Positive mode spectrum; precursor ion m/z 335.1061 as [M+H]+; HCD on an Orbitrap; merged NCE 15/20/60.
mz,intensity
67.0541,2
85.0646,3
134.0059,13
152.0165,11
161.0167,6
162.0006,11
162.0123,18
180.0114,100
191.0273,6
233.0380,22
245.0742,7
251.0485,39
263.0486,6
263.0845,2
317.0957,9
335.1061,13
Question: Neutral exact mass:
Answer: 334.0987
Question: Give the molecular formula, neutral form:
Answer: C16H18N2O4S
Question: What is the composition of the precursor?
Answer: C16H19N2O4S+
Question: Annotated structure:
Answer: O=C(O)CCN(C(=O)c1cccc2scnc12)C1CCOCC1
